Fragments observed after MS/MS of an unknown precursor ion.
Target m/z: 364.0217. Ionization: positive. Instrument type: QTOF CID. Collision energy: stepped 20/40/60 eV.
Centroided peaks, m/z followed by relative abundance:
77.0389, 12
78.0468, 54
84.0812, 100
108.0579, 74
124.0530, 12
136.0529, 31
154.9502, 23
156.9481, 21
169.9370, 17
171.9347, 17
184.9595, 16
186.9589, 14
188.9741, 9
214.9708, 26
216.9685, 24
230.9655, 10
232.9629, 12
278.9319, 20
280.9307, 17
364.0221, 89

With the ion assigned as [M+H]+, the free molecule has mass 364.0217 - 1.0073 = 363.0144.
Elemental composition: C13H18BrNO4S, +1.2 ppm, RDBE 5.
Reading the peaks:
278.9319 C8H8BrO4S+, loss of piperidine (C5H11N)
214.9708 C8H8BrO2+, loss of C5H11NO2S
169.9370 C6H3BrO+, loss of C7H16NO3S
154.9502 C6H4Br+, loss of C7H15NO4S
136.0529 C8H8O2+, loss of C5H11BrNO2S
108.0579 C7H8O+, loss of C6H11BrNO3S
84.0812 C5H10N+, loss of C8H9BrO4S; tetrahydropyridinium (piperidine type)
Each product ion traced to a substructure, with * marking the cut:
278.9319 *S(=O)(=O)c1cc(OC)c(Br)cc1OC
214.9708 *c1cc(OC)c(Br)cc1OC
136.0529 *c1cc(OC)c(*)cc1OC
84.0812 *N1CCCCC1
In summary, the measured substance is Brc1cc(OC)c(S(=O)(=O)N2CCCCC2)cc1OC, of composition C13H18BrNO4S.
